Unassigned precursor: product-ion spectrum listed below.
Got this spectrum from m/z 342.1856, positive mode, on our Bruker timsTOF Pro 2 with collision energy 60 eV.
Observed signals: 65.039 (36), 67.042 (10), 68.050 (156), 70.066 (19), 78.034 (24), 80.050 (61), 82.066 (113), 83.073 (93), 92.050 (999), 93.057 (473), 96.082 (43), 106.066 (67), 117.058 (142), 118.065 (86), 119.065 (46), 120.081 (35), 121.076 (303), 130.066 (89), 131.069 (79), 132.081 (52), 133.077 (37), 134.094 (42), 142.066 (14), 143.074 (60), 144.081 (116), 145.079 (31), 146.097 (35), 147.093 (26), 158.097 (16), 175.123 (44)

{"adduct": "[M+H]+", "formula": "C16H27N3O3S", "groups": "methoxy, tertiary amine, sulfonamide, pyridine, piperidine", "smiles": "C(C)C(COC)S(=O)(=O)NC1CCN(Cc2ccccn2)CC1"}
